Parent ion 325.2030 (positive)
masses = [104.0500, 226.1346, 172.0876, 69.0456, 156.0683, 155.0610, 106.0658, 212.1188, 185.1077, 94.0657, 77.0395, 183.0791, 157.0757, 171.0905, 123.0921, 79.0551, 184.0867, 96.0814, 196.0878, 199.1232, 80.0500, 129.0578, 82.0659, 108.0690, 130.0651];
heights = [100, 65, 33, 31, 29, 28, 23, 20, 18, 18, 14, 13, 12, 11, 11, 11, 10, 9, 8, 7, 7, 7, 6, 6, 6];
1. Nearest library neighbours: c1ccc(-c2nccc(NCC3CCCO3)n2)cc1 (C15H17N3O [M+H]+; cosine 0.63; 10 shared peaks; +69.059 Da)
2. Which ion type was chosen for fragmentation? [M+H]+
3. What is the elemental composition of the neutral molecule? C19H24N4O
4. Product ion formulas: 226.1346 C14H16N3+; 172.0876 C10H10N3+; 156.0683 C10H8N2+
5. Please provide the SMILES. C(Nc1ccnc(-c2ccccc2)n1)(C(=O)N1CCCC1)C(C)C
6. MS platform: Bruker timsTOF Pro 2
7. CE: 60 eV
8. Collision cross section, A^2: 185.5
